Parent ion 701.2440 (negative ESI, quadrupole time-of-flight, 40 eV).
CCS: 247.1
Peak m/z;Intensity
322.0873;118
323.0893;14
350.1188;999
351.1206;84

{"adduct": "[2M-H]-", "neutral_mass": "351.1253", "formula": "C16H21N3O4S", "rdbe": "8"}
